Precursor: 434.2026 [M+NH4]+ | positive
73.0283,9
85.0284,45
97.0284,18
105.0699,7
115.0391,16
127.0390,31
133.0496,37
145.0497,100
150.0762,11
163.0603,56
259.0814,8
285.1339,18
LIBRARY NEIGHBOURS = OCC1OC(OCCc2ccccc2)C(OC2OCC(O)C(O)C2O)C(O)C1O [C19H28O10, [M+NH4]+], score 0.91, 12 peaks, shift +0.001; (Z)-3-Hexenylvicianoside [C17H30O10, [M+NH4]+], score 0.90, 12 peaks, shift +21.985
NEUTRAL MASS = 416.1682
FORMULA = C19H28O10
FRAGMENTS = 163.0603 C6H11O5+; 145.0497 C6H9O4+; 85.0284 C4H5O2+
CLASS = Organooxygen compounds / Carbohydrates and carbohydrate conjugates
NAME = 2-Phenylethyl beta-primeveroside
SMILES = OC1COC(OCC2OC(OCCc3ccccc3)C(O)C(O)C2O)C(O)C1O
REPORTED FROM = Rhodiola sacra, Rhodiola chrysanthemifolia and others
INSTRUMENT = Orbitrap ID-X
COLLISION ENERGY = 20% (normalized)
